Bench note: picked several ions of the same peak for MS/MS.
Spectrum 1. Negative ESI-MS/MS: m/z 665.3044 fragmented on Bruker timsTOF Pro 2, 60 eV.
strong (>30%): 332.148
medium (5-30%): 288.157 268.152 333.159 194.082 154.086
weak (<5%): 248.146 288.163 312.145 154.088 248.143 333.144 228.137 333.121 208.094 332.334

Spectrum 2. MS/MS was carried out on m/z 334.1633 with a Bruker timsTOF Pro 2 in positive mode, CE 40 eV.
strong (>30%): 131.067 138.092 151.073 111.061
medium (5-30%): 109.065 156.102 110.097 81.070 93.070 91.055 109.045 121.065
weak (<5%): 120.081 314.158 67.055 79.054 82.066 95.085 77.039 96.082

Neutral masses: 333.1558 from 665.3044 as [2M-H]-, 333.1560 from 334.1633 as [M+H]+.
formula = C16H22F3NO3
fragments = from the [M+H]+ precursor, 156.102 C8H14NO2+; 151.073 C7H10F3+; 131.067 C7H9F2+; 111.061 C7H8F+; 109.065 C7H9O+
smiles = O=C(O)C1CC12CCN(C(=O)C1CCCC(C(F)(F)F)C1)CC2
name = 6-[3-(trifluoromethyl)cyclohexanecarbonyl]-6-azaspiro[2.5]octane-1-carboxylic acid
